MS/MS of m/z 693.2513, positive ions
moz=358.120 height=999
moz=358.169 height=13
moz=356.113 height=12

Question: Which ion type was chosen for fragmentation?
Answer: [2M+Na]+
Question: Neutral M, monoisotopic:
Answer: 335.1304
Question: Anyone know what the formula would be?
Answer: C16H21N3O3S
Question: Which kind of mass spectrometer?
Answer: Bruker timsTOF Pro 2
Question: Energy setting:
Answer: 20 eV
Question: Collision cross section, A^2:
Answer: 263.4
